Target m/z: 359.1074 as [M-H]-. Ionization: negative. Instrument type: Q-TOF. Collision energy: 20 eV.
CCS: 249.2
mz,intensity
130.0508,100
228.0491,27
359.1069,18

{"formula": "C18H20N2O4S", "fragments": "228.0491 C13H10NOS-, 130.0508 C5H8NO3-", "groups": "carboxylic acid; amide; benzene ring; morpholine; thiazole", "smiles": "Cc1ccc(-c2nc(C)sc2CC(=O)N2CCOC(C(=O)O)C2)cc1"}
